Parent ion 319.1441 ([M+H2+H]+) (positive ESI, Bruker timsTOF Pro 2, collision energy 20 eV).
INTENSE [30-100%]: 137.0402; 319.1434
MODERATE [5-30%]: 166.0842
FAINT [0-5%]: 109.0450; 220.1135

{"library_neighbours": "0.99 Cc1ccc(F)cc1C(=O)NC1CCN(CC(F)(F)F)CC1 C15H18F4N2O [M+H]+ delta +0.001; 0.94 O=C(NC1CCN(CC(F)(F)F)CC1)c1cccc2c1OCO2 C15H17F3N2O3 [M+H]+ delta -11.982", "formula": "C17H17FN2O3", "fragments": "137.0402 C8H6FO+", "smiles": "O=C(NC1COc2ccc(F)cc2C1)c1noc2c1CCCC2"}
